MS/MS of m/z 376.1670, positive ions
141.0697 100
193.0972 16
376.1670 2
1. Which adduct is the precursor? [M+H]+
2. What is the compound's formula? C22H21N3O3
3. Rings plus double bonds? 14
4. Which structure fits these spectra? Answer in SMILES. O=C(NCc1cccc2ccccc12)NCC1CN(c2ccccc2)C(=O)O1
5. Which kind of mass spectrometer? Orbitrap ID-X
6. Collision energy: NCE 15
